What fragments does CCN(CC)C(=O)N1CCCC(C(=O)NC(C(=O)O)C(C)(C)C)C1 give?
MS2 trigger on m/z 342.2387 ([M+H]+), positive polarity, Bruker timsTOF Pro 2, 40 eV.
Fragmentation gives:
mass 72.045, intensity 0.20, assignment C3H6NO+
mass 84.081, intensity 0.36, assignment C5H10N+
mass 86.097, intensity 0.83, assignment C5H12N+
mass 94.065, intensity 0.13, assignment C6H8N+
mass 100.076, intensity 1.00, assignment C5H10NO+
mass 112.076, intensity 0.54, assignment C6H10NO+
mass 128.071, intensity 0.35, assignment C6H10NO2+
mass 130.087, intensity 0.08, assignment C6H12NO2+
mass 155.083, intensity 0.27, assignment C7H11N2O2+
mass 156.067, intensity 0.13, assignment C7H10NO3+
mass 176.063, intensity 0.10
mass 177.066, intensity 0.12, assignment C9H9N2O2+
mass 197.166, intensity 0.43, assignment C11H21N2O+
mass 211.145, intensity 0.35, assignment C11H19N2O2+
mass 223.145, intensity 0.50, assignment C12H19N2O2+
mass 241.156, intensity 0.12, assignment C12H21N2O3+
CCS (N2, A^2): 184.9
